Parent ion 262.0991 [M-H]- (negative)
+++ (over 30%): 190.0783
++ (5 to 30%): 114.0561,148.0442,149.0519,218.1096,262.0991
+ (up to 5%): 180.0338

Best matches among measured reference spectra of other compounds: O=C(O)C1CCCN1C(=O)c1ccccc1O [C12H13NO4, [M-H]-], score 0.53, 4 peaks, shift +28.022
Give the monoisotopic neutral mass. 263.1070
Which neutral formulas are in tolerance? C16H13N3O (+2.0 ppm), C13H14FN3O2 (-2.4 ppm), C14H18NO2P (-4.3 ppm), C15H18ClNO (-5.0 ppm); 9 CHNOPSFCl formulas within 5 ppm
Empirical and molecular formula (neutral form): C13H14FN3O2
Formula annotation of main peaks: 190.0783 C10H9FN3-; 148.0442 C8H5FN2-; 114.0561 C5H8NO2-
Structure, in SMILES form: O=C(O)C1CCCN1Cc1nc2c(F)cccc2[nH]1
MS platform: Orbitrap ID-X
Which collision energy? NCE 30
